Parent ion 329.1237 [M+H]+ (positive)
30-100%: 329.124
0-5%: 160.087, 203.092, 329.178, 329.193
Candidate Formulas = C16H16N4O4 (-2.2 ppm), C15H19F2N2O2P (+3.7 ppm), C13H25FO4S2 (-4.3 ppm), C9H22ClN6O3P (-4.7 ppm); 28 CHNOPSFCl formulas within 5 ppm
Formula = C16H16N4O4
Groups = amide, methoxy, pyridine
Smiles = COc1coc(C(=O)NCCCc2nnc3ccccn23)cc1=O
Instrument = Orbitrap ID-X
Collision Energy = NCE 20
